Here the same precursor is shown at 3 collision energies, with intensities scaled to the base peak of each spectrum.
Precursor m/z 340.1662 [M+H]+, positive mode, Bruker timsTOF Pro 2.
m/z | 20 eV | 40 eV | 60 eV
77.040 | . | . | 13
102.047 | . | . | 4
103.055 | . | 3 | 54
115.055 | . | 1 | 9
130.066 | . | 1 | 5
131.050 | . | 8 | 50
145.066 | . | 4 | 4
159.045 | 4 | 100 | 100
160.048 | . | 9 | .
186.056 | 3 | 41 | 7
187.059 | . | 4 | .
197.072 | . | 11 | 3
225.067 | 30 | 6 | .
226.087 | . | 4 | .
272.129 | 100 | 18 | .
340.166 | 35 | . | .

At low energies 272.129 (C16H18NO3+) dominates the spectrum; 159.045 (C10H7O2+) does so at high energies.
Q: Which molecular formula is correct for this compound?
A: C19H21N3O3
Q: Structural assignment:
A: CCOC1(C)CN(C(=O)c2oc3ccccc3c2Cn2cccn2)C1
Q: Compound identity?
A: 1-{[2-(3-ethoxy-3-methylazetidine-1-carbonyl)-1-benzofuran-3-yl]methyl}-1H-pyrazole
